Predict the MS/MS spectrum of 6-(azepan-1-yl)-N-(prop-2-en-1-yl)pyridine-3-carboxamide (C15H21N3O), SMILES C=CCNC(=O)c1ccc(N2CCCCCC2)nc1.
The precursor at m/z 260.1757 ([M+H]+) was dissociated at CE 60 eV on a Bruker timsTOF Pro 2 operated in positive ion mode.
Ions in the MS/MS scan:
strong (>30%): 78.034 [C5H4N+] 106.053 [C6H6N2+] 121.040 [C6H5N2O+]
medium (5-30%): 93.045 [C5H5N2+] 94.053 [C5H6N2+] 105.045 [C6H5N2+] 106.029 [C6H4NO+] 118.053 [C7H6N2+] 119.061 [C7H7N2+] 133.040 [C7H5N2O+] 133.073 135.056 [C7H7N2O+]
CCS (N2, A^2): 167.3
